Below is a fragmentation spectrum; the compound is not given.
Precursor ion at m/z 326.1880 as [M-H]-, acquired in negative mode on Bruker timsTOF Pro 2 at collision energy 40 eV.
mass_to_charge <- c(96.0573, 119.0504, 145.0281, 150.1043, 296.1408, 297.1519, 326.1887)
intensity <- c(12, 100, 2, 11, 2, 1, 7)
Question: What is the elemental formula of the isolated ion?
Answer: C19H24N3O2-
Question: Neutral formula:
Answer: C19H25N3O2
Question: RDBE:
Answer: 9
Question: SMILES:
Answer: CCOc1ccc(CCC(=O)Nc2c(C)cnn2CC2CC2)cc1
